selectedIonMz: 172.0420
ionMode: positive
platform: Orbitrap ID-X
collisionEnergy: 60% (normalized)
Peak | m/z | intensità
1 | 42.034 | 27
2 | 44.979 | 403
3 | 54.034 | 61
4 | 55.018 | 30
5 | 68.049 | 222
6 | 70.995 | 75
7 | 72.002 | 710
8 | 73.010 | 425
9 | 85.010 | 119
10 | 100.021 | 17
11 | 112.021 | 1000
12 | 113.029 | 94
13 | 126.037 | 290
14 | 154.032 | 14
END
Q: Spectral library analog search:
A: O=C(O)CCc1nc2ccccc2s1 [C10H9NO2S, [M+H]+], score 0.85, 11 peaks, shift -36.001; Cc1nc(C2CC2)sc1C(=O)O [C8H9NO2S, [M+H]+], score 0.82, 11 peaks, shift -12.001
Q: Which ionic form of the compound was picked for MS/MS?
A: [M+H]+
Q: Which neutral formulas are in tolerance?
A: C4H7F2NO4 (+2.4 ppm), C7H9NO2S (-4.0 ppm)
Q: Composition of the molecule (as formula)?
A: C7H9NO2S
Q: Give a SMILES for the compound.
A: C(Cc1nc(C)cs1)C(=O)O
